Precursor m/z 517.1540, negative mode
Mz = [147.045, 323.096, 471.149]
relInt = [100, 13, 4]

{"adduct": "[M+HCOO]-", "candidate_formulas": "C20H27Cl2FN6O2 (+0.3 ppm), C23H28ClF3N2OS (-1.1 ppm), C13H29ClF3N6O5P (-4.2 ppm), C21H28O12 (-4.8 ppm); 164 CHNOPSFCl formulas within 5 ppm", "formula": "C21H28O12", "class": "Cinnamic acids and derivatives / Cinnamic acid esters", "smiles": "O=C(C=Cc1ccccc1)OC1C(CO)OC(CO)(OC2OC(CO)C(O)C(O)C2O)C1O", "instrument": "Orbitrap ID-X", "collision_energy": "20% (normalized)"}
